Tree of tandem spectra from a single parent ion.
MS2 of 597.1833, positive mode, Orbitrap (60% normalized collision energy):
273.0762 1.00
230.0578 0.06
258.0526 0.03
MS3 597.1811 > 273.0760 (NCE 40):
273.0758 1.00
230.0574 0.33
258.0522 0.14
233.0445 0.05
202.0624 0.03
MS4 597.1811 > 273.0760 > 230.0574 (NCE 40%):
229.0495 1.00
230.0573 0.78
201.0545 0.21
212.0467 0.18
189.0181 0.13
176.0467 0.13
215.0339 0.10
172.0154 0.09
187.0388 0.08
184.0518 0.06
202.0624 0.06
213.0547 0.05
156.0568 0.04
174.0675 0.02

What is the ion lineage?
C27H33O15+ -(C12H20O10)-> C15H13O5+ -(C2H3O)-> C13H10O4+
ADDUCT	[M+H]+
FORMULA	C27H32O15
NP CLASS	Polyketides > Xanthones
SMILES	COc1cc(OC2OC(COC3OC(CO)C(O)C(O)C3O)C(O)C(O)C2O)c2c(c1)cc(O)c1c(=O)cc(C)oc12
NAME	Isorubrofusarin-6-O-|A-gentiobioside
